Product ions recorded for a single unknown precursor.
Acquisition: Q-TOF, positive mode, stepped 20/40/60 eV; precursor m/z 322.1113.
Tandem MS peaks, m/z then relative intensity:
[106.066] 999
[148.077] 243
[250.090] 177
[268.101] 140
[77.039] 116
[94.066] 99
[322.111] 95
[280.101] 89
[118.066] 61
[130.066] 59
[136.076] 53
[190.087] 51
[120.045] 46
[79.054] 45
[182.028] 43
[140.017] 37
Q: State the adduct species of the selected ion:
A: [M+H-NH3]+
Q: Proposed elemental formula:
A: C16H22N2O4S
Q: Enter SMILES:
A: NC(=O)CCN(C(=O)CS(=O)(=O)C1CCCC1)c1ccccc1
